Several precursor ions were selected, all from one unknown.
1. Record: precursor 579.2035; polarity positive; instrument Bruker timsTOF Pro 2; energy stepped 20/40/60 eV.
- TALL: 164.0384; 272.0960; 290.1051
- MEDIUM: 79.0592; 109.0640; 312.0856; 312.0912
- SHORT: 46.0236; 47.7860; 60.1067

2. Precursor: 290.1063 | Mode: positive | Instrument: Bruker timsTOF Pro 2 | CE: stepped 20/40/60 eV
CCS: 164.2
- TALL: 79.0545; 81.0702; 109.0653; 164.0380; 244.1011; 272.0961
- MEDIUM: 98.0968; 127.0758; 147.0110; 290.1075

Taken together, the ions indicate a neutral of 289.0981 from 579.2035 as [2M+H]+, 289.0990 from 290.1063 as [M+H]+.
Formula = C12H19NO5S
Fragments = from the [M+H]+ precursor, 272.0961 C12H18NO4S+, 244.1011 C11H18NO3S+, 164.0380 C5H10NO3S+, 109.0653 C7H9O+, 81.0702 C6H9+
Smiles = C(C1CC1)C(CNC(=O)C1CCCS1(=O)=O)C(=O)O
Name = 2-(cyclopropylmethyl)-3-[(1,1-dioxo-1lambda6-thiolan-2-yl)formamido]propanoic acid
